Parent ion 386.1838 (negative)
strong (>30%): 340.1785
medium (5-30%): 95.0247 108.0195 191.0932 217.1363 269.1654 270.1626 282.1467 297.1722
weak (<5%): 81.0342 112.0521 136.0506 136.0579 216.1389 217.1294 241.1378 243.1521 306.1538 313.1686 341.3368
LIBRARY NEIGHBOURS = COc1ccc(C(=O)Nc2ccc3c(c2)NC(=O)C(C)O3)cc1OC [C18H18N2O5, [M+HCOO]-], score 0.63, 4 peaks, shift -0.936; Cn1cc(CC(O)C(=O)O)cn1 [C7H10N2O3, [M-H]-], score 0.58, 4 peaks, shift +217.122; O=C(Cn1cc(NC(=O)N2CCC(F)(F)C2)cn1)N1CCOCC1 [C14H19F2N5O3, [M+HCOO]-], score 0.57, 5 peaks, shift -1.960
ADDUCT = [M+HCOO]-
NEUTRAL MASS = 341.1852
CANDIDATE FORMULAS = C18H23N5O2 (+1.2 ppm), C13H26F3N5S (-1.5 ppm), C14H28FNO7 (+1.8 ppm), C13H24ClN9 (+3.7 ppm); 32 CHNOPSFCl formulas within 10 ppm
FORMULA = C18H23N5O2
RDBE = 10
SMILES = c1ccc(CN2CC(C)C(C(=O)Nc3cnn(CC(N)=O)c3)C2)cc1
INSTRUMENT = Bruker timsTOF Pro 2
COLLISION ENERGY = 40 eV
CCS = 274.3
